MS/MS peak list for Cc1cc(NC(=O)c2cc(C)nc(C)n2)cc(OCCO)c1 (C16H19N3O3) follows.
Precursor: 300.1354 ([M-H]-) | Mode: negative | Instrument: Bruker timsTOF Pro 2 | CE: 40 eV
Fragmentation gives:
107.062;3, 148.040;100, 211.088;3, 228.115;13, 254.094;5, 256.110;9
Collision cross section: 183.3
